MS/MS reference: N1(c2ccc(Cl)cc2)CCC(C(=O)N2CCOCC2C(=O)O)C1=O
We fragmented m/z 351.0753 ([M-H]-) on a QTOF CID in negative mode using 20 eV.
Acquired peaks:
m/z;intensità;assegnazione
351.073;16;C16H16ClN2O5-
307.085;100;C15H16ClN2O3-
194.037;51;C10H9ClNO-
166.043;3;C9H9ClN-
130.051;97;C5H8NO3-
